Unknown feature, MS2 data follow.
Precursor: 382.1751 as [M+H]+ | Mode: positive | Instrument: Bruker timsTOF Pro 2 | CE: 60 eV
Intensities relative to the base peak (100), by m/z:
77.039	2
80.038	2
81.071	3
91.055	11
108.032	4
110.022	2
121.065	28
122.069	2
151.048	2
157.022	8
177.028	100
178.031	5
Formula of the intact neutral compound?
C19H22F3N3O2
Can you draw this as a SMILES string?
C(=O)(NCC1(c2cccc(OC)c2)CCCC1)c1cnn(CC(F)(F)F)c1
